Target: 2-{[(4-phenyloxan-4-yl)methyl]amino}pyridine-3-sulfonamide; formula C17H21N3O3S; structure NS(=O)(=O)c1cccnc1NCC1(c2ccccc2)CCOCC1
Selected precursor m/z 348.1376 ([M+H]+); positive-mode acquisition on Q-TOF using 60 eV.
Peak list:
91.0544 (100, C7H7+), 93.0450 (13, C5H5N2+), 105.0702 (10, C8H9+), 115.0547 (16, C9H7+), 117.0702 (11, C9H9+), 128.0625 (33, C10H8+), 129.0704 (38, C10H9+), 131.0859 (10, C10H11+)
CCS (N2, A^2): 176.6
